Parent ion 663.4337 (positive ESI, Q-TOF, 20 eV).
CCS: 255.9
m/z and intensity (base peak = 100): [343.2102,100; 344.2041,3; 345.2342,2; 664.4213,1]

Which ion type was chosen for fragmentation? [2M+Na]+. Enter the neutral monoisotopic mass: 320.2212. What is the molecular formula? C17H28N4O2. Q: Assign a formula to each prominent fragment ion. 343.2102 C17H28N4NaO2+.
